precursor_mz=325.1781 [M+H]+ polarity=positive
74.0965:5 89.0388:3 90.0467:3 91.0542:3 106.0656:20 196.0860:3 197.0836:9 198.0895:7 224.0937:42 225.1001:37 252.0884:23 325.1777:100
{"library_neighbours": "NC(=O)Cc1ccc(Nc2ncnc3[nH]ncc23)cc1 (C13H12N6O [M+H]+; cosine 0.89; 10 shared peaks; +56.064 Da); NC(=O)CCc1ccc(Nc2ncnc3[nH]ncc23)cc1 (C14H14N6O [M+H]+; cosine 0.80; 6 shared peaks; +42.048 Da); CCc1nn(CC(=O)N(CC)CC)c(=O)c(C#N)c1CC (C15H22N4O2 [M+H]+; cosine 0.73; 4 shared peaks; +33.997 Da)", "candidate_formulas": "C15H29ClO5 (+1.5 ppm), C15H25N4O2P (-2.1 ppm), C17H20N6O (+3.0 ppm); 34 CHNOPSFCl formulas within 10 ppm", "formula": "C17H20N6O", "fragments": "252.0884 C13H10N5O+; 224.0937 C12H10N5+; 106.0656 C7H8N+; 91.0542 C7H7+; 74.0965 C4H12N+", "neutral_losses": "C4H11N (diethylamine) to 252.0884", "groups": "amide; aniline nitrogen; benzene ring; pyrazole; pyrimidine", "smiles": "CCN(CC)C(=O)Cc1ccc(Nc2ncnc3[nH]ncc23)cc1", "instrument": "Bruker timsTOF Pro 2", "collision_energy": "20/40/60 eV combined", "ccs": "186.6"}
